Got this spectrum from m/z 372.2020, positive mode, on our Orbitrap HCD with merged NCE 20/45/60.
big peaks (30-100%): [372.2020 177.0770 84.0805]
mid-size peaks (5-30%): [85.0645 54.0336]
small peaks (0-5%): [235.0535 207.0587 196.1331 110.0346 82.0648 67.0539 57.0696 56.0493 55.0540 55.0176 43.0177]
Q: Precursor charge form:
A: [M+H]+
Q: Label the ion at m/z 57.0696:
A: C4H9+
Q: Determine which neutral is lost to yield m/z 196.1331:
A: C8H8N4O
Q: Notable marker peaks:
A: 57.0696 = butyl cation
Q: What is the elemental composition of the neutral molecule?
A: C19H25N5O3
Q: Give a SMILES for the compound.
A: O=C(C1CCCCO1)N1CCC(COc2ccc3nnc(C4CC4)n3n2)C1
Q: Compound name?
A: 3-[({3-cyclopropyl-[1,2,4]triazolo[4,3-b]pyridazin-6-yl}oxy)methyl]-1-(oxane-2-carbonyl)pyrrolidine
